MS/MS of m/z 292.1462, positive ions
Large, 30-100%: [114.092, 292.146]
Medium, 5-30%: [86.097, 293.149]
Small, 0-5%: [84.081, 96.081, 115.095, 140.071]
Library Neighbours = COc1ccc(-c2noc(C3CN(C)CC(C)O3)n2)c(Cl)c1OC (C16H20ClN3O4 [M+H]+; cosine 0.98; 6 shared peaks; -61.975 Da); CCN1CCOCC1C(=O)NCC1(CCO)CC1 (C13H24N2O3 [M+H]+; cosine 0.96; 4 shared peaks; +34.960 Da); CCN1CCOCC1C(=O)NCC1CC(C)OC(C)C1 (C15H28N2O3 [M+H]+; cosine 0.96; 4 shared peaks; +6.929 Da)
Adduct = [M+H]+
Formula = C15H18FN3O2
Smiles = Cc1ccc(-c2noc(C3CN(C)CC(C)O3)n2)cc1F
Instrument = Bruker timsTOF Pro 2
Collision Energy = 20 eV
Ccs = 177.4
